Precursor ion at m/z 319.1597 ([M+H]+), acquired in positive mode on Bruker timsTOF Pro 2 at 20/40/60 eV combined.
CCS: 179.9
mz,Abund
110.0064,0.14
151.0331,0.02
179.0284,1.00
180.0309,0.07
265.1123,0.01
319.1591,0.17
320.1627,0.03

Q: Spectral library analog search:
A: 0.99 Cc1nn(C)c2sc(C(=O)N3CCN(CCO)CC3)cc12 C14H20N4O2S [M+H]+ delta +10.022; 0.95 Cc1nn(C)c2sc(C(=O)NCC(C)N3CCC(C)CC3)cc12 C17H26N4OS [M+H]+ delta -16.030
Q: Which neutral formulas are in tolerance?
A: C11H17F3N8 (-1.3 ppm), C11H25F2N2O4P (+1.3 ppm), C16H22N4OS (+3.1 ppm), C17H23N2O2P (+8.5 ppm), C8H21ClF2N8O (+9.2 ppm); 33 CHNOPSFCl formulas within 10 ppm
Q: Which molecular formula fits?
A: C16H22N4OS
Q: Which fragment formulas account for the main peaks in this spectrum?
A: 179.0284 C8H7N2OS+
Q: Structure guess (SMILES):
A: Cc1nn(C)c2sc(C(=O)N3CCN(CC4CC4)CC3)cc12
